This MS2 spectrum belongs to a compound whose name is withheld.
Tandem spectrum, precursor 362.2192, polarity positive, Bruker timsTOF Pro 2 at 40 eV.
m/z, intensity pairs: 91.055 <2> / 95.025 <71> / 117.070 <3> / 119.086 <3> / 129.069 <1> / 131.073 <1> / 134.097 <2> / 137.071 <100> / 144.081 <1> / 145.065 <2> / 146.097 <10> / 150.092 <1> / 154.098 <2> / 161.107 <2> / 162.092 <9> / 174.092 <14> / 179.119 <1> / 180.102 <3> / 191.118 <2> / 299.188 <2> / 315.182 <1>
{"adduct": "[M+H]+", "neutral_mass": "361.2114", "precursor_ion": "C18H28N5O3+", "fragments": "174.092 C11H12NO+; 137.071 C7H9N2O+; 95.025 C4H3N2O+", "formula": "C18H27N5O3", "rdbe": "8", "groups": "amide; secondary amine; piperidine; pyrazole", "smiles": "CC(C)n1cc(C(=O)NCC23CC(C(N)=O)(C2)C2(CCNCC2)O3)cn1"}
